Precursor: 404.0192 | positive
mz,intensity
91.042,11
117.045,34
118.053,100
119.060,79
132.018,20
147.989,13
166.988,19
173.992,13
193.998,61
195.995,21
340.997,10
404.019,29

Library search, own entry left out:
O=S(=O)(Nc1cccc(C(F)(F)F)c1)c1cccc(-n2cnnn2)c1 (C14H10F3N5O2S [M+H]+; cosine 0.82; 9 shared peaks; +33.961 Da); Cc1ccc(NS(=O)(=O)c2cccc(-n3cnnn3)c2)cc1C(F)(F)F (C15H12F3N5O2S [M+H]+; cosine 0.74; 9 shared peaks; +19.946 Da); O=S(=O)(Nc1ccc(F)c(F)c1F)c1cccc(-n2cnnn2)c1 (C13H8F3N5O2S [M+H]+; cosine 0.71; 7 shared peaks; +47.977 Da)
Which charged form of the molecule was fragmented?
[M+H]+
Predicted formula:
C14H9ClF3N5O2S
Unsaturation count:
11
Which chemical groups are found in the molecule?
aniline nitrogen; sulfonamide; benzene ring; trifluoromethyl; aryl chloride
Structural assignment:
O=S(=O)(Nc1ccc(Cl)c(C(F)(F)F)c1)c1cccc(-n2cnnn2)c1
Instrument:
Bruker timsTOF Pro 2
Which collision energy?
20/40/60 eV combined
Collision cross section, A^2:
180.0
